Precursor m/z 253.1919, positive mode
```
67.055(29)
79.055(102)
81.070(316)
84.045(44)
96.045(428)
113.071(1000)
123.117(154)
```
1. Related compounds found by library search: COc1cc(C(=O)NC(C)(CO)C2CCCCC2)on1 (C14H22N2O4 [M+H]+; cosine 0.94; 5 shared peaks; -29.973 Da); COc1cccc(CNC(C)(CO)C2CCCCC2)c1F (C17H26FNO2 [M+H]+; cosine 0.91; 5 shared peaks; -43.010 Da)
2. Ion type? [M+H]+
3. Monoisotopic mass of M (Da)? 252.1838
4. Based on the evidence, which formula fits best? C14H24N2O2
5. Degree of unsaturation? 4
6. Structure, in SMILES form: C1CCCCC1C(C)(CO)NCc1cc(C)no1
7. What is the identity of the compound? 2-cyclohexyl-2-{[(3-methyl-1,2-oxazol-5-yl)methyl]amino}propan-1-ol
8. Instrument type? Bruker timsTOF Pro 2
9. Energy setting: 20/40/60 eV combined
10. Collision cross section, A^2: 164.5
